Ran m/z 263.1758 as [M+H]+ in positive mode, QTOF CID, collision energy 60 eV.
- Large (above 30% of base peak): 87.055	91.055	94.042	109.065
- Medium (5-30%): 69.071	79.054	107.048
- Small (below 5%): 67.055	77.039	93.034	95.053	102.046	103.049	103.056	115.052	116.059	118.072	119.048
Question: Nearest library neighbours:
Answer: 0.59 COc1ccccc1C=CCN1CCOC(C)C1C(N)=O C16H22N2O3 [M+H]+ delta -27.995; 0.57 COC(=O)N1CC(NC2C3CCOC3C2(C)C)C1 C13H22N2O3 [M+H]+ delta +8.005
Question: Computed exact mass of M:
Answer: 262.1681
Question: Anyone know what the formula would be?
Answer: C15H22N2O2
Question: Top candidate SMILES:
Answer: Cc1cccc(OCCNC(=O)NC2CCCC2)c1
Question: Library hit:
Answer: 3-cyclopentyl-1-[2-(3-methylphenoxy)ethyl]urea
